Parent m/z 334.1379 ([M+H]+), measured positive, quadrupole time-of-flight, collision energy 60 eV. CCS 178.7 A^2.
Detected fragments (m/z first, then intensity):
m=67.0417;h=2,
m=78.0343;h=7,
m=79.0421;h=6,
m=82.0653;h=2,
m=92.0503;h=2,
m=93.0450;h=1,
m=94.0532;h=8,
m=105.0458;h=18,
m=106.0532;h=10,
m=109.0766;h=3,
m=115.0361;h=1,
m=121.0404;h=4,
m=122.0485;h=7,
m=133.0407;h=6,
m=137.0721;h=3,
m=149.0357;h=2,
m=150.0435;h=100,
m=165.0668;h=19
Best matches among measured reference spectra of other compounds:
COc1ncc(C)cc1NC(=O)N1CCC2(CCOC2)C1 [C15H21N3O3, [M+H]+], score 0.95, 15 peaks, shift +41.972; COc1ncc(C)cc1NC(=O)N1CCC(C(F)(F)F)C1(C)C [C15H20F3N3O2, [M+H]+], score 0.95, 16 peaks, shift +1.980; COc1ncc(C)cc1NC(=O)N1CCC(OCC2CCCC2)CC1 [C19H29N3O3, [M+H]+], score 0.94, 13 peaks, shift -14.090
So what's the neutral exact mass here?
333.1300
What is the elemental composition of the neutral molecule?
C14H18F3N3O3
Q: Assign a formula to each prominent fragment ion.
79.0421 C5H5N+, 78.0343 C5H4N+
Loss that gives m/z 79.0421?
C9H14F3N2O3
Enter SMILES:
COc1ncc(C)cc1NC(=O)N1CCC(O)(C(F)(F)F)CC1
